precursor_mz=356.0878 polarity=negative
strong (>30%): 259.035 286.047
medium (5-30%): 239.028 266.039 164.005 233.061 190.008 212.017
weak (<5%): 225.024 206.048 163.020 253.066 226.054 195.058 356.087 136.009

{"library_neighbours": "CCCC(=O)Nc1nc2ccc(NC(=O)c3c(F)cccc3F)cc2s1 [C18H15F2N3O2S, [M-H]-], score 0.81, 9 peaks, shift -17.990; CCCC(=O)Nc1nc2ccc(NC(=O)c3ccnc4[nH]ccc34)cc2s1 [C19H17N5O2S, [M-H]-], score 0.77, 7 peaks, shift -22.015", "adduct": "[M-H]-", "formula": "C18H16FN3O2S", "smiles": "CCCC(=O)Nc1nc2ccc(NC(=O)c3ccccc3F)cc2s1", "name": "N-[2-(butyrylamino)-1,3-benzothiazol-6-yl]-2-fluorobenzamide", "instrument": "Bruker timsTOF Pro 2", "collision_energy": "40 eV", "ccs": "191.0"}
